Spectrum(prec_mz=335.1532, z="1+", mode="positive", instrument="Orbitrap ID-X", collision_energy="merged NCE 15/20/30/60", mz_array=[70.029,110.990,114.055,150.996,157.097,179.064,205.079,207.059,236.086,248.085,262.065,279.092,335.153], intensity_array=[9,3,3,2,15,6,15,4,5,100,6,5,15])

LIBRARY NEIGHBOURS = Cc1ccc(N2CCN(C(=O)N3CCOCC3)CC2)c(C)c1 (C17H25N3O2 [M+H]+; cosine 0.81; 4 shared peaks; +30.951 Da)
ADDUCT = [M+H]+
FORMULA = C16H22N4O2S
PRECURSOR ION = C16H23N4O2S+
SMILES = Cc1nn(CCNC(=O)N2CCOCC2)c(C)c1-c1ccsc1
